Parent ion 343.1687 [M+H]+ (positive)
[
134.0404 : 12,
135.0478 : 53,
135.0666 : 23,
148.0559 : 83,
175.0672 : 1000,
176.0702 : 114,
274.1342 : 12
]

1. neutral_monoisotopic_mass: 342.1604
2. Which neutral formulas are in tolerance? C16H23F5O2 (-1.2 ppm), C17H19FN6O (+2.9 ppm), C21H23FO3 (-5.0 ppm), C18H24F2O4 (-8.3 ppm), C13H30N2O4S2 (-9.6 ppm); 54 CHNOPSFCl formulas within 10 ppm
3. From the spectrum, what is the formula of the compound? C17H19FN6O
4. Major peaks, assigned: 175.0672 C10H8FN2+
5. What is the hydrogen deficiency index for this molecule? 11
6. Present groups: methoxy; tertiary amine; benzene ring; pyrrolidine; pyrazole; aryl fluoride
7. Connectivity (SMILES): C1C(OC)CC(c2ncn[nH]2)N1Cc1ccn(-c2ccc(F)cc2)n1
8. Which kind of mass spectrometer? Bruker timsTOF Pro 2
9. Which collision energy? 40 eV
10. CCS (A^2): 181.4
